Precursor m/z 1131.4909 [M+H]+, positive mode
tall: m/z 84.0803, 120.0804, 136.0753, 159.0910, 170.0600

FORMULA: C57H70N12O9S2
PRECURSOR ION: C57H71N12O9S2+
FRAGMENTS: 170.0600 C11H8NO+; 159.0910 C10H11N2+; 136.0753 C8H10NO+; 120.0804 C8H10N+
NAME: Vapreotide
SMILES: CC(C)C1NC(=O)C(CCCCN)NC(=O)C(Cc2c[nH]c3ccccc23)NC(=O)C(Cc2ccc(O)cc2)NC(=O)C(NC(=O)C(N)Cc2ccccc2)CSSCC(C(=O)NC(Cc2c[nH]c3ccccc23)C(N)=O)NC1=O
INSTRUMENT: Orbitrap ID-X
COLLISION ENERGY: NCE 60
